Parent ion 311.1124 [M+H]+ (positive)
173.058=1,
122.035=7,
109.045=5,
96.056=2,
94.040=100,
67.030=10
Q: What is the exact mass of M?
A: 310.1041
Q: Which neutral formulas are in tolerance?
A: C14H13F3N4O (+3.2 ppm), C16H22O2S2 (-3.2 ppm), C14H21F3S2 (+4.7 ppm), C11H20ClFN4OS (+6.7 ppm), C13H23FO3S2 (-6.9 ppm); 46 CHNOPSFCl formulas within 10 ppm
Q: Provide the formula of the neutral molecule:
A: C14H13F3N4O
Q: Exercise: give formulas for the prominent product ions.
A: 122.035 C5H4N3O+; 94.040 C4H4N3+
Q: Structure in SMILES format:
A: Nc1nccnc1C(=O)NC(Cc1ccccc1)C(F)(F)F
Q: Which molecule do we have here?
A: 3-amino-N-(1,1,1-trifluoro-3-phenylpropan-2-yl)pyrazine-2-carboxamide
Q: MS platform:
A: Bruker timsTOF Pro 2
Q: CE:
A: 40 eV
Q: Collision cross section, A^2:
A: 170.2
